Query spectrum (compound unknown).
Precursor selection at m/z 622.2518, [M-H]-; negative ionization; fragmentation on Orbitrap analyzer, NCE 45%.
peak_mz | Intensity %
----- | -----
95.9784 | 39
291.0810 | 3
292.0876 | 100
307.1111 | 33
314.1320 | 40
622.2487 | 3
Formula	C32H41N5O4S2
Smiles	COc1cc(C)c(Sc2cnc(NC(=O)c3ccc(CNC(C)C(C)(C)C)cc3)s2)cc1C(=O)N1CCN(C(C)=O)CC1
